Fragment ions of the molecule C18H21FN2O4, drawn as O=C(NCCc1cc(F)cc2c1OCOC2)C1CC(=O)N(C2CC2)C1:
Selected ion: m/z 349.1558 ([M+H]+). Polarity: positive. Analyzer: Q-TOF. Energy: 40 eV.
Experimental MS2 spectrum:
[70.065,196] [C4H8N+]
[123.061,185] [C8H8F+]
[135.061,129] [C9H8F+]
[151.056,902] [C9H8FO+]
[191.088,999] [C12H12FO+]
[272.109,152] [C16H15FNO2+]
CCS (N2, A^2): 170.6
